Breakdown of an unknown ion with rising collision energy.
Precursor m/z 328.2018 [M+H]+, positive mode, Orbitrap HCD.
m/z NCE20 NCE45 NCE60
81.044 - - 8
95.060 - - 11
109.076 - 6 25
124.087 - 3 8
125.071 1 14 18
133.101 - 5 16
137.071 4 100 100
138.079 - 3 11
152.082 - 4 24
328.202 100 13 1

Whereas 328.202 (C19H26N3O2+) is the most intense fragment under gentle conditions, 137.071 (C7H9N2O+) prevails under harsh ones.
1. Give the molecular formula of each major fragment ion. 152.082 C7H10N3O+; 138.079 C7H10N2O+; 137.071 C7H9N2O+; 133.101 C10H13+; 125.071 C6H9N2O+; 109.076 C6H9N2+; 95.060 C5H7N2+
2. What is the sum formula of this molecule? C19H25N3O2
3. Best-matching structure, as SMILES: CC(C)c1ccc(CCC(=O)NCc2cnc3n2CCOC3)cc1
